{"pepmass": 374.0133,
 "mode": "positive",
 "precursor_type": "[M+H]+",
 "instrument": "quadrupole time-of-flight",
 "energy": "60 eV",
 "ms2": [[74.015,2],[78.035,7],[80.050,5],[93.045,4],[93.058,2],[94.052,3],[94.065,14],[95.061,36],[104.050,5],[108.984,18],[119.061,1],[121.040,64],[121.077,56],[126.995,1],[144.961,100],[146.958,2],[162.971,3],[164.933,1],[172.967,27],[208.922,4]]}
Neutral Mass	373.0055
Precursor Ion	C14H14Cl2N3O3S+
Fragments	208.922 C6H3Cl2O2S+, 144.961 C6H3Cl2+, 121.077 C7H9N2+, 121.040 C6H5N2O+, 108.984 C6H2Cl+, 95.061 C5H7N2+, 80.050 C5H6N+, 78.035 C5H4N+
Formula	C14H13Cl2N3O3S
Rdbe	9
Name	2-(3,4-dichlorobenzenesulfonamido)-N-(pyridin-3-yl)propanamide
Smiles	CC(NS(=O)(=O)c1ccc(Cl)c(Cl)c1)C(=O)Nc1cccnc1
